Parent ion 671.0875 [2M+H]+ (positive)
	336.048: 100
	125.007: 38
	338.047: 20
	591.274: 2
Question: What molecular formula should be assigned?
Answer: C14H13N3O3S2
Question: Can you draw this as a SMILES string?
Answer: n1oc(-c2cscc2C)nc1-c1cccc(NS(C)(=O)=O)c1
Question: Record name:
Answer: N-{3-[5-(4-methylthiophen-3-yl)-1,2,4-oxadiazol-3-yl]phenyl}methanesulfonamide
Question: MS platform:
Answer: Bruker timsTOF Pro 2
Question: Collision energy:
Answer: 20/40/60 eV combined
Question: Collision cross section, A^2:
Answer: 226.5
